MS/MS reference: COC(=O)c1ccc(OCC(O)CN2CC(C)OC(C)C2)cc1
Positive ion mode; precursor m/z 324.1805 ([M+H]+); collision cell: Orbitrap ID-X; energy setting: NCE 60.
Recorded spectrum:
mz = 42.0337 height = 17 label = C2H4N+ | mz = 56.0493 height = 19 label = C3H6N+ | mz = 58.0649 height = 13 label = C3H8N+ | mz = 59.0489 height = 27 label = C3H7O+ | mz = 68.0492 height = 11 label = C4H6N+ | mz = 70.0648 height = 100 label = C4H8N+ | mz = 71.0726 height = 12 label = C4H9N+ | mz = 72.0805 height = 22 label = C4H10N+ | mz = 79.0539 height = 14 label = C6H7+ | mz = 81.0696 height = 12 label = C6H9+ | mz = 82.0648 height = 16 label = C5H8N+ | mz = 84.0805 height = 20 label = C5H10N+ | mz = 86.0598 height = 15 label = C4H8NO+ | mz = 91.0539 height = 38 label = C7H7+ | mz = 96.0805 height = 22 label = C6H10N+ | mz = 98.0961 height = 40 label = C6H12N+ | mz = 110.0962 height = 28 label = C7H12N+ | mz = 114.0911 height = 16 label = C6H12NO+ | mz = 128.1067 height = 98 label = C7H14NO+
